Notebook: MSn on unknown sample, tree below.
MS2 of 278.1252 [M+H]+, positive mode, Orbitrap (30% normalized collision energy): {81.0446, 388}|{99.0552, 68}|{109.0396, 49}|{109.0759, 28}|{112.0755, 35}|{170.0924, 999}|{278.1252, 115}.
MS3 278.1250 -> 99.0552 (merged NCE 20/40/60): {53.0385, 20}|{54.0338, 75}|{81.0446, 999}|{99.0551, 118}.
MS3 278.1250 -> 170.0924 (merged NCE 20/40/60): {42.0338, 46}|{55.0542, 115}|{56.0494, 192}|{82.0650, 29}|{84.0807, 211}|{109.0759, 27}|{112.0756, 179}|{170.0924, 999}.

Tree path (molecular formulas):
C12H16N5O3+ -(C8H9N3O2)-> C4H7N2O+
C12H16N5O3+ -(C5H4N2O)-> C7H12N3O2+
So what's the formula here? C12H15N5O3. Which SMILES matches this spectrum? O=C(Cc1ccn[nH]1)N1CCC(c2n[nH]c(=O)o2)CC1.
